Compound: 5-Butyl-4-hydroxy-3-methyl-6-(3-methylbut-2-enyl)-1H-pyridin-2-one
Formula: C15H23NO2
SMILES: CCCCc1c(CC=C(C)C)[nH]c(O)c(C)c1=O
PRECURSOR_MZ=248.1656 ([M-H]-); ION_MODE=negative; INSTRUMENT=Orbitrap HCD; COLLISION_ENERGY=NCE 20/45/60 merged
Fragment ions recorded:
150.056 (16, C8H8NO2-), 151.064 (12, C8H9NO2-), 162.056 (2, C9H8NO2-), 164.072 (2, C9H10NO2-), 178.087 (3, C10H12NO2-), 248.164 (100, C15H22NO2-)
